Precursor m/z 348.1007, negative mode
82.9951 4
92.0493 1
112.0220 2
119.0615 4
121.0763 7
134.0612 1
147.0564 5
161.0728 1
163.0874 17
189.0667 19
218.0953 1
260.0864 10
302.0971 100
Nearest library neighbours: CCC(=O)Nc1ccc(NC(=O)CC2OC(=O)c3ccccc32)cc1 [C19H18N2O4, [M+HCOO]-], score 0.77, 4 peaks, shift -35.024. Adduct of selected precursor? [M+HCOO]-. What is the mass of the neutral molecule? 303.1041. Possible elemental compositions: C12H21ClF3NS (-3.4 ppm), C15H17N3O2S (-5.4 ppm), C9H16F3N3O5 (-5.6 ppm), C11H20ClF2NO4 (-7.9 ppm); 47 CHNOPSFCl formulas within 10 ppm. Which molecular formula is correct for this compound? C15H17N3O2S. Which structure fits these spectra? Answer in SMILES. CC(=O)Nc1cccc(CNC(=O)NCc2cccs2)c1. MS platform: Bruker timsTOF Pro 2. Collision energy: stepped 20/40/60 eV. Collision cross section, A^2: 181.7.
